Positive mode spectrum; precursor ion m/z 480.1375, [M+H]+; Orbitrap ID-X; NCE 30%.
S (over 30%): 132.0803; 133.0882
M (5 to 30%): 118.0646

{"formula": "C25H22FN3O4S", "smiles": "CC1Cc2ccccc2N1S(=O)(=O)c1ccc(F)c(C(=O)Nc2ccc3c(c2)CCC(=O)N3)c1"}
